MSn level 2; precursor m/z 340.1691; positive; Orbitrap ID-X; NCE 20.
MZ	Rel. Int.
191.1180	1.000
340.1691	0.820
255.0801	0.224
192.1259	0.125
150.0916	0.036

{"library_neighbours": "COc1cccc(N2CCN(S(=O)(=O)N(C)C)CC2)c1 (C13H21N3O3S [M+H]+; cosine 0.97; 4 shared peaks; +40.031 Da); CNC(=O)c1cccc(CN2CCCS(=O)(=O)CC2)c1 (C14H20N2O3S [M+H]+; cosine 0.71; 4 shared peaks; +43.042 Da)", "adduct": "[M+H]+", "neutral_mass": "339.1617", "candidate_formulas": "C16H25N3O3S (+0.5 ppm), C16H22F5NO (-1.0 ppm), C14H27FNO5P (+2.2 ppm), C9H19F6N7 (+3.6 ppm), C11H20F3N7O2 (-3.6 ppm); 21 CHNOPSFCl formulas within 5 ppm", "formula": "C16H25N3O3S", "fragments": "255.0801 C11H15N2O3S+, 192.1259 C11H16N2O+, 191.1180 C11H15N2O+", "smiles": "COc1ccccc1N1CCN(S(=O)(=O)N2CCC(C)C2)CC1"}
